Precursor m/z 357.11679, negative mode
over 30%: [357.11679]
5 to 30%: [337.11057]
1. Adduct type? [M-H]-
2. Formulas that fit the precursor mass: C18H16F2N4O2 (-0.2 ppm), C10H18ClF3N8O (-1.0 ppm), C13H28ClN2O3PS (-1.7 ppm), C11H23ClN4O7 (-4.1 ppm), C11H22N2O11 (+4.8 ppm); 48 CHNOPSFCl formulas within 5 ppm
3. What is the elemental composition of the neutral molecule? C18H16F2N4O2
4. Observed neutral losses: FH (hydrogen fluoride) to 337.11057
5. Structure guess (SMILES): c1nc2[nH]c(=O)n(C)c2cc1-c1cccc(C(=O)NC2(C(F)F)CC2)c1
6. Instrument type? Orbitrap ID-X
7. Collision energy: NCE 20%
